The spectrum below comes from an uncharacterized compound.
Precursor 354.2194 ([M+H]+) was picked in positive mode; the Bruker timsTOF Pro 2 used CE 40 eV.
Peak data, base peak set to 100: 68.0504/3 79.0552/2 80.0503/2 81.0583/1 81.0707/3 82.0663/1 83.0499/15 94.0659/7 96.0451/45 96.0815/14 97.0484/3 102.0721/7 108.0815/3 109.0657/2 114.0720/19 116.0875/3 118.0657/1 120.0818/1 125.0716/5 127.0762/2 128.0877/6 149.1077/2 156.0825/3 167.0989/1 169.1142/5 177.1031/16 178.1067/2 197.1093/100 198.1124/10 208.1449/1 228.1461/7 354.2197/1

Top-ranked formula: C18H28FN3O3
Give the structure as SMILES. o1nc(C)cc1CN1CC(F)CC1CN(C)C(=O)CCC1CCOC1
